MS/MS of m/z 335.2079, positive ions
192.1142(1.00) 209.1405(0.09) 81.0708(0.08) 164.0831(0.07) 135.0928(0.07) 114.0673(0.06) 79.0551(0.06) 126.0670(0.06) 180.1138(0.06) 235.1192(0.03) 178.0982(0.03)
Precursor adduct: [M+H]+
Neutral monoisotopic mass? 334.2005
Candidate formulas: C17H26N4O3 (+0.4 ppm), C10H26N10OS (-1.7 ppm), C11H27N8O2P (+3.5 ppm), C17H31FO3S (+8.5 ppm), C14H30N4O3S (-9.7 ppm); 20 CHNOPSFCl formulas within 10 ppm
What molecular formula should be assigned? C17H26N4O3
Which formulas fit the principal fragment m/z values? 209.1405 C10H17N4O+; 192.1142 C10H14N3O+; 81.0708 C6H9+
Substructure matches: amide, alcohol
Q: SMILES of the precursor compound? Cn1nc(C2CC(O)C(CNC(=O)C=C3CCCC3)C2)n(C)c1=O
MS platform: Bruker timsTOF Pro 2
CE: 40 eV
CCS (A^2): 183.5
